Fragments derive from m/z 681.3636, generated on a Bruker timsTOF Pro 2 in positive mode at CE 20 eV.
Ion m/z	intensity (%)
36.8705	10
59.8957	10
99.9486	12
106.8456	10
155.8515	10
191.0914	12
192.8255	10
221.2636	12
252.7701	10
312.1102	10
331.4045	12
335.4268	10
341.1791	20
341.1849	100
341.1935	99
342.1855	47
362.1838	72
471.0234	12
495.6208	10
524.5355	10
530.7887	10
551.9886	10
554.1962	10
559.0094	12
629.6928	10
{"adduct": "[2M+H]+", "formula": "C20H24N2O3"}
